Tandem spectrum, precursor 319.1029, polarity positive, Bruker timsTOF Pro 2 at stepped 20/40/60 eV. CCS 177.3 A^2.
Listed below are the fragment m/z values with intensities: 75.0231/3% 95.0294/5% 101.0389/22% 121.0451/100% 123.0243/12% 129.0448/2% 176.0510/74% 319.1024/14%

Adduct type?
[M+H]+
Neutral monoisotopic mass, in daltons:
318.0951
Fragment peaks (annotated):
176.0510 C10H7FNO+, 95.0294 C6H4F+
Looking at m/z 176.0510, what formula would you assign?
C10H7FNO+
Predicted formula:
C15H15FN4OS
What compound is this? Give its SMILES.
c1(F)ccc(-c2cnc(CSc3nnc(CCC)[nH]3)o2)cc1
